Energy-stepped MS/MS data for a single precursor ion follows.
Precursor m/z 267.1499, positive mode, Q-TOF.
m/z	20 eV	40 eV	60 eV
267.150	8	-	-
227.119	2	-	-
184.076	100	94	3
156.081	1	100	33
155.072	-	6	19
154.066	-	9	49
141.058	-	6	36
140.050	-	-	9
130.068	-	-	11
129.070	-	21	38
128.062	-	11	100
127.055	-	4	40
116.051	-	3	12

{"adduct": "[M+H]+", "fragments": "184.076 C12H10NO+, 156.081 C11H10N+, 154.066 C11H8N+, 141.058 C10H7N+, 127.055 C10H7+", "formula": "C17H18N2O", "smiles": "C#CC(C)N(C)C(=O)c1cc(C)cc2c(C)ccnc12"}
